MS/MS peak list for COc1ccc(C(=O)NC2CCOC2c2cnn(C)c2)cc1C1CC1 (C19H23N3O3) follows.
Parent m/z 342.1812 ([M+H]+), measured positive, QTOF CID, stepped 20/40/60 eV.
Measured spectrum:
strong (>30%): 175.0756 [C11H11O2+]
medium (5-30%): 150.1029 [C8H12N3+] 123.0054 115.0546 [C9H7+] 104.0621 [C8H8+] 91.0550 [C7H7+]
weak (<5%): 117.0691 [C9H9+]
